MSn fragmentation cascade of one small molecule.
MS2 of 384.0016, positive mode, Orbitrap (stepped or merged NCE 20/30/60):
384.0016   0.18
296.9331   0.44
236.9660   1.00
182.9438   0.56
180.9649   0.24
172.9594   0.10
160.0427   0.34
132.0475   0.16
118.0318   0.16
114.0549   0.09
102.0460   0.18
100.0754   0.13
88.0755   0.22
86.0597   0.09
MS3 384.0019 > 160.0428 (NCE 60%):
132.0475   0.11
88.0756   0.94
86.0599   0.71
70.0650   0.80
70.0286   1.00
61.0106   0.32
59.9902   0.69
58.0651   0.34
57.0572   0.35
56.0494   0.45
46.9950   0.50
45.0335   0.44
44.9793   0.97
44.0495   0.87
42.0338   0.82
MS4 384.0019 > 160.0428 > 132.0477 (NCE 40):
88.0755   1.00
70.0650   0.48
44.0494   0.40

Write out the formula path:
C14H15BrN3O3S+ -(C8H5BrN2O)-> C6H10NO2S+ -(CO)-> C5H10NOS+
{"adduct": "[M+H]+", "formula": "C14H14BrN3O3S", "smiles": "O=C(CSc1nnc(-c2cccc(Br)c2)o1)N1CCOCC1"}
